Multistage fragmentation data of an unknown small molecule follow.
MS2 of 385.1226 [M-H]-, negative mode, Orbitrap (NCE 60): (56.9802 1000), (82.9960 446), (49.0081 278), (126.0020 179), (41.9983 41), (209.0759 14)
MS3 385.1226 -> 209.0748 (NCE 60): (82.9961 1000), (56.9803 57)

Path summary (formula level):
C20H21N2O4S- -(C10H8O3)-> C10H13N2OS-
1. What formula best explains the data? C20H22N2O4S
2. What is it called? 5-{[1-(3-phenylpropanoyl)piperidin-4-yl]carbamoyl}thiophene-2-carboxylic acid
3. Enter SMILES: O=C(O)c1ccc(C(=O)NC2CCN(C(=O)CCc3ccccc3)CC2)s1
